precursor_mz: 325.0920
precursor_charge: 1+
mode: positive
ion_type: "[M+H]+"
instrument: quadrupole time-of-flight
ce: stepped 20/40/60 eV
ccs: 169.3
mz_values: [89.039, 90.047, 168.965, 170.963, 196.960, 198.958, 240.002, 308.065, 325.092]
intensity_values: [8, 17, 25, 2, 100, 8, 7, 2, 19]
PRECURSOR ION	C15H22BrN2O+
FRAGMENTS	240.002 C10H11BrNO+; 196.960 C8H6BrO+; 168.965 C7H6Br+; 90.047 C7H6+; 89.039 C7H5+
FORMULA	C15H21BrN2O
RDBE	6
SMILES	Cc1ccc(C(=O)N2CCNC(C(C)C)C2)c(Br)c1
